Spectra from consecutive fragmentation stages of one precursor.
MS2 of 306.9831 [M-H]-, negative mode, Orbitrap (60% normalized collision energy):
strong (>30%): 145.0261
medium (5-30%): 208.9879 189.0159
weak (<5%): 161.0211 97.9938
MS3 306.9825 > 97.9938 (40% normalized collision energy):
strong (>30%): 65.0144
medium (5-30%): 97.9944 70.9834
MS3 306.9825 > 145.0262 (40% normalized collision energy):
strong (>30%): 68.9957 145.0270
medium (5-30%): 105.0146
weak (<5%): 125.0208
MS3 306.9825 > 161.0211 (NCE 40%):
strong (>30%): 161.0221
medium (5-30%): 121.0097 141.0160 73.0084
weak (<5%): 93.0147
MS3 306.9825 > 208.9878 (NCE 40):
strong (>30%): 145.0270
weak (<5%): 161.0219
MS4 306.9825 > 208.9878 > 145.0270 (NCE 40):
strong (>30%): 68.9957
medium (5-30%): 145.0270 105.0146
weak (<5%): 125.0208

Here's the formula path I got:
C10H6F3N2O2S2- -(C3H2N2O2S2)-> C7H4F3-
Which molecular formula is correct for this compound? C10H7F3N2O2S2. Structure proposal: c1ccc(C(F)(F)F)cc1S(=O)(=O)Nc1nccs1. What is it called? N-(1,3-thiazol-2-yl)-3-(trifluoromethyl)benzenesulfonamide.
